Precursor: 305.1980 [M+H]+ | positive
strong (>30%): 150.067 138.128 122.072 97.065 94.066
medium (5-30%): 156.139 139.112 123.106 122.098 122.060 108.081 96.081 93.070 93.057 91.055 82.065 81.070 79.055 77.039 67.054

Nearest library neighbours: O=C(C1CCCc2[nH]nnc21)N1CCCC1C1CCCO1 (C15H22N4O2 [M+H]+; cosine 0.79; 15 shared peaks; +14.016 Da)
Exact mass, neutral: 304.1899
Elemental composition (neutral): C16H24N4O2
Proposed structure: CC1(C)CN(C(=O)C2CCCc3[nH]nnc32)C1C1CCCO1
Instrument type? Bruker timsTOF Pro 2
Collision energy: 60 eV
Collision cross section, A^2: 171.9
